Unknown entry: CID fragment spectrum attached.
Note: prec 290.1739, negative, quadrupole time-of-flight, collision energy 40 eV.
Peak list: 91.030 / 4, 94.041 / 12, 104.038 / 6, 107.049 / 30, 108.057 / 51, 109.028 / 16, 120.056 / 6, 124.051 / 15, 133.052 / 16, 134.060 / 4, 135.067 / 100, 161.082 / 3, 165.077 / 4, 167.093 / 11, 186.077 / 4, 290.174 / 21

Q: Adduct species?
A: [M-H]-
Q: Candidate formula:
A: C13H21N7O
Q: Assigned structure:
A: CCn1nnc(C)c1CN1CC(OC)C(c2c[nH]nn2)C1
Q: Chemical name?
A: 1-ethyl-5-{[(3S,4S)-3-methoxy-4-(1H-1,2,3-triazol-4-yl)pyrrolidin-1-yl]methyl}-4-methyl-1H-1,2,3-triazole
